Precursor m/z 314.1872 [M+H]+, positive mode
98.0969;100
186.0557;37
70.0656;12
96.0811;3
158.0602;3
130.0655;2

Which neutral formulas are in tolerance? C12H29Cl2N5 (-0.2 ppm), C18H23N3O2 (+2.9 ppm), C13H29FNO4P (-6.1 ppm), C14H29ClFNO3 (-6.6 ppm); 26 CHNOPSFCl formulas within 10 ppm
Provide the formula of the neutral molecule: C18H23N3O2
Precursor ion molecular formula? C18H24N3O2+
SMILES: C(C1CCCN1C)N(C)C(=O)c1cnc2c(C)cccc2c1O
Instrument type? Bruker timsTOF Pro 2
CE: 40 eV
Collision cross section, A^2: 173.8
